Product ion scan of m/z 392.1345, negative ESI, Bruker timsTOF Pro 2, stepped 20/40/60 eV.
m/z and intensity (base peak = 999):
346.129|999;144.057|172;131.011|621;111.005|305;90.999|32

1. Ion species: [M+HCOO]-
2. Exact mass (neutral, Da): 347.1358
3. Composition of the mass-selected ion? C18H17F3N5O2-
4. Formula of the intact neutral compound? C17H16F3N5
5. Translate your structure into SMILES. CN(C)c1ncn(-c2cccc(NCc3cc(F)c(F)c(F)c3)c2)n1
